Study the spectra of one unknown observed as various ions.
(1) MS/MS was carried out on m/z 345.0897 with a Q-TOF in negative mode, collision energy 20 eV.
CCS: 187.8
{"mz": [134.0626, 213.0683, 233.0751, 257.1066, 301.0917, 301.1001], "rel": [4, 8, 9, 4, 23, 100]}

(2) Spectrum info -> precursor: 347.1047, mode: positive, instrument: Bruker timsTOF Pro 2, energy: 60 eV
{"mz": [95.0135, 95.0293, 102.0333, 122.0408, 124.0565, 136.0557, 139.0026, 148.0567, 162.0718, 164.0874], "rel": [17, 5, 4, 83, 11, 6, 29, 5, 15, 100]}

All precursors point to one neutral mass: 346.0970 from 345.0897 as [M-H]-, 346.0974 from 347.1047 as [M+H]+.
formula: C17H15FN2O5
fragments: from the [M+H]+ precursor, 164.0874 C10H11FN+, 162.0718 C10H9FN+, 139.0026 C6H3O4+, 124.0565 C7H7FN+, 122.0408 C7H5FN+
smiles: O=C(O)c1ccc(C(=O)NC2CCCN(c3ccccc3F)C2=O)o1
